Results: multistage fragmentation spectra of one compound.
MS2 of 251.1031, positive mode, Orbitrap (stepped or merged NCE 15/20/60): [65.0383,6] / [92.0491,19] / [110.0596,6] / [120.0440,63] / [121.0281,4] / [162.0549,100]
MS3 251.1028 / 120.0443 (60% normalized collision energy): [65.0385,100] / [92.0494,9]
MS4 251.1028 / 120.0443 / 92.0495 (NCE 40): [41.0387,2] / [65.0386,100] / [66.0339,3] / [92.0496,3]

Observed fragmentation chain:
C12H15N2O4+, minus C5H9NO3 gives C7H6NO+, minus CO gives C6H6N+
{"adduct": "[M+H]+", "formula": "C12H14N2O4", "smiles": "CC(=O)Nc1ccc(C(=O)N(C)CC(=O)O)cc1"}
